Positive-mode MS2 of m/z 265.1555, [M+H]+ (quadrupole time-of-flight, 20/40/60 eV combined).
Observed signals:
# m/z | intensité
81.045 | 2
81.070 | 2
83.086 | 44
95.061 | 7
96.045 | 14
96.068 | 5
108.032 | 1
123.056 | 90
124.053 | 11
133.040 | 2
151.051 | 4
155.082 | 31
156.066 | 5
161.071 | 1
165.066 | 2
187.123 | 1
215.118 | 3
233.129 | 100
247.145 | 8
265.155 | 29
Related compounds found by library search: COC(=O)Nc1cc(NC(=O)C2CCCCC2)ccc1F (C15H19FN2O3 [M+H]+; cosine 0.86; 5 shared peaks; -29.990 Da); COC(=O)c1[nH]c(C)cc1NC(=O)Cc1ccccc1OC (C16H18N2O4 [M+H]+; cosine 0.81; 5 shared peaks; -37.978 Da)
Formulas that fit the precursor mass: C14H20N2O3 (+3.1 ppm), C7H17FN8O2 (+9.0 ppm), C11H24N2O3S (-9.6 ppm); 13 CHNOPSFCl formulas within 10 ppm
What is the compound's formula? C14H20N2O3
What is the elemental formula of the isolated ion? C14H21N2O3+
double_bond_equivalents: 6
Connectivity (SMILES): COC(=O)c1cc(NC(=O)C2CCCCC2)cn1C
Q: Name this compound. methyl 4-cyclohexaneamido-1-methyl-1H-pyrrole-2-carboxylate
